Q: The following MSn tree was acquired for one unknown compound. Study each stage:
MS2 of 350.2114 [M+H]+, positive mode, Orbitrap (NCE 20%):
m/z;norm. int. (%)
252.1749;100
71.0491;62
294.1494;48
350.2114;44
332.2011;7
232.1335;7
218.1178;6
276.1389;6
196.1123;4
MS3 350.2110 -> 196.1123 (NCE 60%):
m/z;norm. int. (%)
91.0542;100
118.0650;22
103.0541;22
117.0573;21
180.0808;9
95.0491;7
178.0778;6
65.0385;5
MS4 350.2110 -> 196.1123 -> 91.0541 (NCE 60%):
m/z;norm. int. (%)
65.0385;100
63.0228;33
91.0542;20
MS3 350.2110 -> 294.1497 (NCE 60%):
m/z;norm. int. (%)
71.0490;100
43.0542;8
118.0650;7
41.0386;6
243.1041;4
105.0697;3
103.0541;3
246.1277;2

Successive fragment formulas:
C23H28NO2+ -(C9H14O2)-> C14H14N+ -(C7H7N)-> C7H7+
C23H28NO2+ -(C4H8)-> C19H20NO2+
Q: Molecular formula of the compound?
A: C23H27NO2
Q: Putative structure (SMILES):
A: CC1(c2ccccc2)CC(C)(C)N(C(=O)C2CCCO2)c2ccccc21
Q: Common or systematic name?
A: 2,2,4-trimethyl-4-phenyl-1-(tetrahydro-2-furanylcarbonyl)-1,2,3,4-tetrahydroquinoline
